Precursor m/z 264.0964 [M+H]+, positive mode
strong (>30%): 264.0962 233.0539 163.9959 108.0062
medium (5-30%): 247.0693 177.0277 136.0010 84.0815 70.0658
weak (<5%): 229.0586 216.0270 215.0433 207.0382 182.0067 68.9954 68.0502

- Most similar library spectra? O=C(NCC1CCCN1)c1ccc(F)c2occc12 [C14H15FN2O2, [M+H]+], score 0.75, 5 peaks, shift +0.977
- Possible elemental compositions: C12H16ClF2NO (+1.0 ppm), C10H12F3N3O2 (+3.7 ppm), C8H9N9O2 (+4.6 ppm), C12H19ClFNS (-7.4 ppm); 18 CHNOPSFCl formulas within 10 ppm
- Deduce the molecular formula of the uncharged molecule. C10H12F3N3O2
- Exercise: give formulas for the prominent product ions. 233.0539 C9H8F3N2O2+; 163.9959 C5HF3NO2+; 108.0062 C3HF3N+
- Losses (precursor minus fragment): CH5N (methylamine) to 233.0539
- Structure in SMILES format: CN(C(=O)c1coc(C(F)(F)F)n1)C1CC(N)C1
- MS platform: Bruker timsTOF Pro 2
- CE: 20/40/60 eV combined
